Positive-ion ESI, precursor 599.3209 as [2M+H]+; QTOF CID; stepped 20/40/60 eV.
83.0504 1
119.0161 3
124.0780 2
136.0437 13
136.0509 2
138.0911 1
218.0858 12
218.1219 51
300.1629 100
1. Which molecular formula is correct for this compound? C15H25NO3S
2. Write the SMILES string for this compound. C=CCCC(=O)N(C1CCCCC1)C1CCS(=O)(=O)C1
